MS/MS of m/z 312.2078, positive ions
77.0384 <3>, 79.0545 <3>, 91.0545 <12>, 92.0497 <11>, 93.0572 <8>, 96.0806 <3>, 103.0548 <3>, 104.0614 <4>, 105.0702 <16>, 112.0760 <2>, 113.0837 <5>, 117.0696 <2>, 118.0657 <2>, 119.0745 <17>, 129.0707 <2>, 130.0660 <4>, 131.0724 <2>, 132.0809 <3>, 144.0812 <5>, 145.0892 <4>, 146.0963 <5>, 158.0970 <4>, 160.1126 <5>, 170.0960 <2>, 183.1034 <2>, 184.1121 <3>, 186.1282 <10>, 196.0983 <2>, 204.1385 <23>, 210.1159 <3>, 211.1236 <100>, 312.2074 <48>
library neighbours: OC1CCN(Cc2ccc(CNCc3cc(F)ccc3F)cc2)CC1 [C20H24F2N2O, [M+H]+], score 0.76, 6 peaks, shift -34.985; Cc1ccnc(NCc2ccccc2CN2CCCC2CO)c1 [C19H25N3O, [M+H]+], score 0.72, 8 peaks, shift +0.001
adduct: [M+H]+
formula: C19H25N3O
precursor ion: C19H26N3O+
diagnostic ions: 91.0545 = benzyl/tropylium
smiles: Cc1cccc(NCc2ccc(CN3CCC(O)CC3)cc2)n1
instrument: Bruker timsTOF Pro 2
collision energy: stepped 20/40/60 eV
ccs: 181.5
